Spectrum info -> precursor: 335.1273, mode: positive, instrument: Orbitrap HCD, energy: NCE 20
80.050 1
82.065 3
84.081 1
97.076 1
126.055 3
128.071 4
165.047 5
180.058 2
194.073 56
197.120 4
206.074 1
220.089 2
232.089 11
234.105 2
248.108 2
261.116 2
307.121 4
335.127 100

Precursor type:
[M+H]+
Give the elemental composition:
C16H19ClN4O2
Determine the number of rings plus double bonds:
9
Can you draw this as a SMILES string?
O=C(O)Cn1cc(CCN2CCCC2c2cccc(Cl)c2)nn1
